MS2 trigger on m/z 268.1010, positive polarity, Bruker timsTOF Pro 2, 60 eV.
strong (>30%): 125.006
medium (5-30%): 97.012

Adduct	[M+H]+
Formula	C13H17NO3S
Fragments	125.006 C6H5OS+; 97.012 C5H5S+
Smiles	Cc1ccc(C(=O)N2CCOCC23CCOC3)s1
